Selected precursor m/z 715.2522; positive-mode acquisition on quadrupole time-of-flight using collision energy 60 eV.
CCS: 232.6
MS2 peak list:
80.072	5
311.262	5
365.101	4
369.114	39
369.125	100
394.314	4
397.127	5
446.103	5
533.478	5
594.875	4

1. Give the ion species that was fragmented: [2M+Na]+
2. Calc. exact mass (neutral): 346.1304
3. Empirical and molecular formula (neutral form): C16H18F4N2O2
